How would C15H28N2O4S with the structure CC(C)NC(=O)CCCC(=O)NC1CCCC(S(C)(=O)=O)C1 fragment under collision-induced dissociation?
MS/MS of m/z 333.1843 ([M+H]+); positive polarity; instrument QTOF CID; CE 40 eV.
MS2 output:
HIGH [30-100%] | 128.108 [C7H14NO+], 114.055 [C5H8NO2+], 86.060 [C4H8NO+], 81.070 [C6H9+]
MID [5-30%] | 274.111 [C12H20NO4S+], 246.116 [C11H20NO3S+], 194.119 [C11H16NO2+], 178.090 [C7H16NO2S+], 156.103 [C8H14NO2+], 81.001 [CH5O2S+]
LOW [0-5%] | 96.045 [C5H6NO+], 79.054 [C6H7+]
